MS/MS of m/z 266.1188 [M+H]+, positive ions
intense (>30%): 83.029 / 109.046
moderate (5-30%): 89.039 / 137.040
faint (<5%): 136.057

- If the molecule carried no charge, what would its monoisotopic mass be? 265.1114
- Candidate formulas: C14H16FNO3 (+0.4 ppm), C11H21Cl2N3 (+1.0 ppm), C11H17F2NO4 (-3.9 ppm), C9H19N3O4S (+7.2 ppm), C12H15F4NO (+9.6 ppm); 17 CHNOPSFCl formulas within 10 ppm
- What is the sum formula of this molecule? C14H16FNO3
- Detected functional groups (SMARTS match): carboxylic acid, amide, benzene ring, aryl fluoride
- Connectivity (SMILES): C1CC1C(C)(NC(=O)c1ccc(F)c(C)c1)C(=O)O
- Instrument: Bruker timsTOF Pro 2
- Energy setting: 60 eV
- Collision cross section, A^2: 159.1
